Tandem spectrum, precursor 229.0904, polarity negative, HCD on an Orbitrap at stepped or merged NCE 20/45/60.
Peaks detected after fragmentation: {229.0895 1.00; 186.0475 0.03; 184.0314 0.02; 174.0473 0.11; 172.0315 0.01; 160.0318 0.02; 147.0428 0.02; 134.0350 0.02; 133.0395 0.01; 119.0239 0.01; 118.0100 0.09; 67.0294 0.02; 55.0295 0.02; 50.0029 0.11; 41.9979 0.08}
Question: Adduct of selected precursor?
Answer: [M-H]-
Question: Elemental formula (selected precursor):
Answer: C9H11F2N4O-
Question: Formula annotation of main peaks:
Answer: 41.9979 CNO-
Question: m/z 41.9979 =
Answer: CNO-
Question: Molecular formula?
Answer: C9H12F2N4O
Question: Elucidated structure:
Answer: O=c1cc(C(F)F)[nH]c(N2CCNCC2)n1
